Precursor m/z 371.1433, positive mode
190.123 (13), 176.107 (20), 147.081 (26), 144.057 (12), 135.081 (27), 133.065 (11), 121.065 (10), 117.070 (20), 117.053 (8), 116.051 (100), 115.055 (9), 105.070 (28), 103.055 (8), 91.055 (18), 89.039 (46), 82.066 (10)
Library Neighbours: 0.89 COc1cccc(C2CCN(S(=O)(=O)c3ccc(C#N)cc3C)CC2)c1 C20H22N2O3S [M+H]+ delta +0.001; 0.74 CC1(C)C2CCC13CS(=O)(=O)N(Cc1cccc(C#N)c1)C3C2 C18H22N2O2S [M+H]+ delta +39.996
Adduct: [M+H]+
Formula: C20H22N2O3S
Precursor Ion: C20H23N2O3S+
Smiles: COc1cccc(C2CCN(S(=O)(=O)c3ccc(C#N)c(C)c3)CC2)c1
Name: 4-{[4-(3-methoxyphenyl)piperidin-1-yl]sulfonyl}-2-methylbenzonitrile
Instrument: Bruker timsTOF Pro 2
Collision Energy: 60 eV
Ccs: 194.7
